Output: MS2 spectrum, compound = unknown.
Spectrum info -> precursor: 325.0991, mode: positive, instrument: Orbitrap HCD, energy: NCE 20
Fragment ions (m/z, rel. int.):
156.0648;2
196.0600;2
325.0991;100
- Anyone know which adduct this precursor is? [M+H]+
- The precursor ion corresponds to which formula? C15H15F2N2O4+
- Which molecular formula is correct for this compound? C15H14F2N2O4
- Calc. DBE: 9
- Present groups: amide, alcohol, methoxy, benzene ring, pyridine, aryl fluoride
- Give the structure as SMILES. COc1cn(CC(=O)Nc2ccc(F)cc2F)c(CO)cc1=O
